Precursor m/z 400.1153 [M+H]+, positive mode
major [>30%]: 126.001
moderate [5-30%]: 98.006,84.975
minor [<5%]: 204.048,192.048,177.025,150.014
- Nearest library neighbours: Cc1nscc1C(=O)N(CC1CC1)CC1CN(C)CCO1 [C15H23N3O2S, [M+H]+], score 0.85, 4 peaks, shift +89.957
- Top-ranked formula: C20H21N3O2S2
- What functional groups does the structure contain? amide; methoxy; benzene ring; piperidine; thiazole
- Proposed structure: COc1ccccc1-c1csc(C2CCN(C(=O)c3csnc3C)CC2)n1
- Which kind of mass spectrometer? Bruker timsTOF Pro 2
- CE: 60 eV
- CCS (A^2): 193.8
